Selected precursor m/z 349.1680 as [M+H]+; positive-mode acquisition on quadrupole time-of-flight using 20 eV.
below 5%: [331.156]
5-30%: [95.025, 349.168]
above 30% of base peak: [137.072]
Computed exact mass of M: 348.1598. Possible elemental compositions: C17H21FN4O3 (+2.7 ppm), C14H26Cl2N6 (+3.2 ppm), C10H18F2N10O2 (+7.2 ppm), C22H21FN2O (-8.8 ppm), C11H26ClFN4O5 (+9.0 ppm); 58 CHNOPSFCl formulas within 10 ppm. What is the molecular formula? C17H21FN4O3. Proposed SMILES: CC(C)n1ccc(C(=O)Nc2ccc(OCC(=O)N(C)C)cc2F)n1. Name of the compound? N-{4-[(dimethylcarbamoyl)methoxy]-2-fluorophenyl}-1-(propan-2-yl)-1H-pyrazole-3-carboxamide.
